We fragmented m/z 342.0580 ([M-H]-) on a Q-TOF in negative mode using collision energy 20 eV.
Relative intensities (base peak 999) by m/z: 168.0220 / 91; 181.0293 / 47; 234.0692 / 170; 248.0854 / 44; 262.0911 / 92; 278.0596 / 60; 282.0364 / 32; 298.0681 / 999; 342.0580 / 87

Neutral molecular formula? C15H18ClNO4S. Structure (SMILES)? O=S(C)C1(C(=O)O)CCN(C(=O)c2ccc(Cl)cc2C)CC1. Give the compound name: 1-(4-chloro-2-methylbenzoyl)-4-methanesulfinylpiperidine-4-carboxylic acid.
